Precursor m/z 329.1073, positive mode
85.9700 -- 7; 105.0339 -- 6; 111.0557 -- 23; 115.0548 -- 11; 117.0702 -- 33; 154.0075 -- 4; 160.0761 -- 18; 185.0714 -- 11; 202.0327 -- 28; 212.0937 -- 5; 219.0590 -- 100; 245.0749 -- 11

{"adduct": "[M+H]+", "formula": "C16H16N4O2S", "precursor_ion": "C16H17N4O2S+", "fragments": "219.0590 C11H11N2OS+; 202.0327 C11H8NOS+; 111.0557 C5H7N2O+", "smiles": "Cc1nnc(C(C)Sc2nc(=O)c(C)c(-c3ccccc3)[nH]2)o1", "instrument": "Bruker timsTOF Pro 2", "collision_energy": "40 eV", "ccs": "174.3"}
